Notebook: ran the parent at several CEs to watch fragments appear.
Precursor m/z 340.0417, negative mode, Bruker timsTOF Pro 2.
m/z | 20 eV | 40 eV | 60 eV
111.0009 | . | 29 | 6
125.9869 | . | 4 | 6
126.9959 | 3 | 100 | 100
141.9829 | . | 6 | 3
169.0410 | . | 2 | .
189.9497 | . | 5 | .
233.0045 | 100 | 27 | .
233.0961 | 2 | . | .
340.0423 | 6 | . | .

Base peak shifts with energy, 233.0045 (C9H10ClO3S-) first, then 126.9959 (C6H4ClO-) at the top of the ramp.
Q: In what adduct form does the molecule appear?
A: [M-H]-
Q: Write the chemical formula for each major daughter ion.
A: 233.0045 C9H10ClO3S-; 126.9959 C6H4ClO-; 111.0009 C6H4Cl-
Q: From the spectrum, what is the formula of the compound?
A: C15H16ClNO4S
Q: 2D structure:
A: CCCOc1cc(S(=O)(=O)Nc2ccccc2O)ccc1Cl
